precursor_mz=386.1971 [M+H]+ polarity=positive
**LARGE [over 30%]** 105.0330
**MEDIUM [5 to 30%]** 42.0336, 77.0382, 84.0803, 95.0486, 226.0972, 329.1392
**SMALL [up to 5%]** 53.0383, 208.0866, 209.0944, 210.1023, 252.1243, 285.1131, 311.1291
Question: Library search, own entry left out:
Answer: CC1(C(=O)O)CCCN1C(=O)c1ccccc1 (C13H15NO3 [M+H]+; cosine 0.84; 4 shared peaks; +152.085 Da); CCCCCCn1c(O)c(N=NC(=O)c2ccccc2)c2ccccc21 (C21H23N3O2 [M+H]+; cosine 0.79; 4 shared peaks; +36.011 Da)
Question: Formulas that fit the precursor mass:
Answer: C15H24F5N5O (-0.7 ppm), C23H23N5O (-1.1 ppm), C14H29ClFN5O4 (+1.6 ppm); 28 CHNOPSFCl formulas within 5 ppm
Question: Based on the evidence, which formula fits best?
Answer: C23H23N5O
Question: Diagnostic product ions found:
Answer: 77.0382 = phenyl
Question: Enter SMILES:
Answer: Cc1ccc2nc(N3CCN(C)CC3)c(-c3noc(-c4ccccc4)n3)cc2c1
Question: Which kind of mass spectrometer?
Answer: Orbitrap ID-X
Question: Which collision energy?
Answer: 60% (normalized)
